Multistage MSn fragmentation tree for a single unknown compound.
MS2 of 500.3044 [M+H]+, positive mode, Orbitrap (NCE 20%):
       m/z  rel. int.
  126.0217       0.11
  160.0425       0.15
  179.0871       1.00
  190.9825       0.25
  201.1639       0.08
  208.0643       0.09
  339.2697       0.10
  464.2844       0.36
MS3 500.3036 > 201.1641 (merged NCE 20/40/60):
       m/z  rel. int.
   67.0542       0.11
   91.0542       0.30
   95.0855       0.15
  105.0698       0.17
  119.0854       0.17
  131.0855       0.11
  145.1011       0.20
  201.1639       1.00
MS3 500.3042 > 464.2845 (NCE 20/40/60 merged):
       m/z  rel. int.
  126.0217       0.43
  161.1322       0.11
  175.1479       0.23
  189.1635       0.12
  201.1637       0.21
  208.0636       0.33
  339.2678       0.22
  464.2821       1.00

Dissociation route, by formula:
C26H46NO6S+ -(C11H25NO6S)-> C15H21+
C26H46NO6S+ -(H4O2)-> C26H42NO4S+
FORMULA	C26H45NO6S
NP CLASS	Terpenoids; Steroids; Cholane steroids
SMILES	CC(CCC(=O)NCCS(=O)(=O)O)C1CCC2C3C(O)CC4CC(O)CCC4(C)C3CCC12C
